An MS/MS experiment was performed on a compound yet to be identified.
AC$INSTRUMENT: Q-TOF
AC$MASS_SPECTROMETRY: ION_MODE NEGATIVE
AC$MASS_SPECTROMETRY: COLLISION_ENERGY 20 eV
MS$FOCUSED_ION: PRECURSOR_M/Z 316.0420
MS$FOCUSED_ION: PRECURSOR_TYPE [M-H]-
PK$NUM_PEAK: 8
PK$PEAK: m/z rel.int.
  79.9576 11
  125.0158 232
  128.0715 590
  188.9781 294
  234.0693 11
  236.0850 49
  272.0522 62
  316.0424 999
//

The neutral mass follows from [M-H]- as 316.0420 + 1.0073 = 317.0493 Da.
74 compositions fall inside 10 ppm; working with C13H16ClNO4S (+1.3 ppm; RDBE 6).
Formulas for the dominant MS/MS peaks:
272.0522 C12H15ClNO2S-, loss of carbon dioxide (CO2)
188.9781 C7H6ClO2S-, loss of C6H9NO2
128.0715 C6H10NO2-, loss of C7H5ClO2S
125.0158 C7H6Cl-, loss of C6H9NO4S
Pieces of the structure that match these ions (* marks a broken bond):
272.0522 *C1CCCCN1S(=O)(=O)Cc1ccccc1Cl
188.9781 *S(=O)(=O)Cc1ccccc1Cl
128.0715 *N1CCCCC1C(=O)O
125.0158 *Cc1ccccc1Cl
This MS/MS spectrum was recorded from O=C(O)C1CCCCN1S(=O)(=O)Cc1ccccc1Cl, which has the formula C13H16ClNO4S.
